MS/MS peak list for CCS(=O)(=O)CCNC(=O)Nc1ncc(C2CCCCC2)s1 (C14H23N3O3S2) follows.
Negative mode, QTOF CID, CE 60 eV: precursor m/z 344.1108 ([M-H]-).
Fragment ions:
strong (>30%): 97.9947 [C3H2N2S-]
medium (5-30%): 63.9633 [O2S-] 93.0016 [C2H5O2S-] 147.0918 181.0804 [C9H13N2S-]
weak (<5%): 70.9846 99.0023 [C3H3N2S-]
